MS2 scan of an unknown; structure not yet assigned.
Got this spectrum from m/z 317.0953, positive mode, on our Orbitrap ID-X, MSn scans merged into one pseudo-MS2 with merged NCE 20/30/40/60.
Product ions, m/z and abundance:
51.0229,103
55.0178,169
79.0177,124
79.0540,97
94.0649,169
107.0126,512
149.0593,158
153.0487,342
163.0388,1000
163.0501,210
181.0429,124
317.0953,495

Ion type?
[M+H]+
MolecularFormula:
C16H16N2O3S
What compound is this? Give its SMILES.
Cc1cc(C)nc(SCC(=O)c2ccc3c(c2)OCCO3)n1
